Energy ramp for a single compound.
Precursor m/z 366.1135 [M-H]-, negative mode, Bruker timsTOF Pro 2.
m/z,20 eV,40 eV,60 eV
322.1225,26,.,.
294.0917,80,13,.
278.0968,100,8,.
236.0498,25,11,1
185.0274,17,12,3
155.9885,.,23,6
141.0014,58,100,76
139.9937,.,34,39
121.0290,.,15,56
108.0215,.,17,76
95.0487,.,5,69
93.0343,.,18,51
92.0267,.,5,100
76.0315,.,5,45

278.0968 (C13H16N3O2S-) dominates at low energy and 92.0267 (C4H2N3-) at high energy.
What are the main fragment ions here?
322.1225 C15H20N3O3S-, 294.0917 C13H16N3O3S-, 278.0968 C13H16N3O2S-, 236.0498 C10H10N3O2S-, 185.0274 C8H9O3S-, 155.9885 C4H2N3O2S-, 141.0014 C6H5O2S-, 139.9937 C4H2N3OS-
Chemical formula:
C16H21N3O5S
Output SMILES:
CCOc1ccc(S(=O)(=O)Nc2cc(C)n(C(C)C)n2)cc1C(=O)O
